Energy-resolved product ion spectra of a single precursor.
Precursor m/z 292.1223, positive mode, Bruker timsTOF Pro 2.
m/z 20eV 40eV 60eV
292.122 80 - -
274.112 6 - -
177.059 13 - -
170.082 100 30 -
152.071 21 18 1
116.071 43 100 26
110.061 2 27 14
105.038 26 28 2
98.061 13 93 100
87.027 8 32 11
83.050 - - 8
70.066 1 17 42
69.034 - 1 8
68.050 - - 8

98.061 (C5H8NO+) becomes the base peak at high energy, while 170.082 (C8H12NO3+) holds that role at low energy.
adduct	[M+H]+
formula	C12H21NO5S
smiles	CC(C)CS(=O)(=O)CCC(=O)N1CCC(C(=O)O)C1
